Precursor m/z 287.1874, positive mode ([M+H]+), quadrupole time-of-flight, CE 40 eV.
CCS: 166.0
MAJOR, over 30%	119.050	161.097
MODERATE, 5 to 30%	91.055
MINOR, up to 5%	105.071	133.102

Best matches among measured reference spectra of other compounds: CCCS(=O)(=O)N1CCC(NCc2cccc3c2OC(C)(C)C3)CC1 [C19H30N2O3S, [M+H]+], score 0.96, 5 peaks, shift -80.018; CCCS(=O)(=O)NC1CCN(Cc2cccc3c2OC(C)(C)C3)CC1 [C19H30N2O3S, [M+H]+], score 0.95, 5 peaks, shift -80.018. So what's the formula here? C16H22N4O. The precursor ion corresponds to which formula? C16H23N4O+. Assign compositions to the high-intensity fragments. 161.097 C11H13O+, 119.050 C8H7O+, 91.055 C7H7+. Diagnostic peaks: 91.055 = benzyl/tropylium. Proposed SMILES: CN(Cc1cccc2c1OC(C)(C)C2)Cc1nncn1C.
